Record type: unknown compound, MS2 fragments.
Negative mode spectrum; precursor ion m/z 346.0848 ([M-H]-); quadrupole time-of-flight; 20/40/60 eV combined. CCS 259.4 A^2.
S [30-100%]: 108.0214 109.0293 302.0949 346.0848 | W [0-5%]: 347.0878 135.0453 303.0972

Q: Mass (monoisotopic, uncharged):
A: 347.0924
Q: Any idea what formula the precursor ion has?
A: C18H17ClNO4-
Q: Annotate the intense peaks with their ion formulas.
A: 302.0949 C17H17ClNO2-; 109.0293 C6H5O2-
Q: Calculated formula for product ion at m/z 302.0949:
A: C17H17ClNO2-
Q: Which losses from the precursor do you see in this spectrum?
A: CO2 (carbon dioxide) to 302.0949
Q: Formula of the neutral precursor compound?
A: C18H18ClNO4
Q: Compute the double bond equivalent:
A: 10
Q: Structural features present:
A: carboxylic acid; tertiary amine; benzene ring; aryl chloride
Q: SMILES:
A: CN(Cc1c(Cl)cccc1C(=O)O)CC1COc2ccccc2O1
